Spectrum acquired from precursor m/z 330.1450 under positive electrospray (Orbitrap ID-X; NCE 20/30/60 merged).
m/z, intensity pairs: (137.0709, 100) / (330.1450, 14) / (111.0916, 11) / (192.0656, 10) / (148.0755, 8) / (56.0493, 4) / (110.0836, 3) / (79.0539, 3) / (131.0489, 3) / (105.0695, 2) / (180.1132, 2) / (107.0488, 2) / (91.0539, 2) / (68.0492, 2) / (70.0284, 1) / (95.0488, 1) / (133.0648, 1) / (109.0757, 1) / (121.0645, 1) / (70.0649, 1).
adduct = [M+H]+
formula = C17H19N3O4
fragments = 192.0656 C10H10NO3+, 148.0755 C9H10NO+, 137.0709 C7H9N2O+, 111.0916 C6H11N2+, 56.0493 C3H6N+
smiles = Cc1nn(C)c(C)c1C(=O)N1CCOc2ccccc2C1C(=O)O
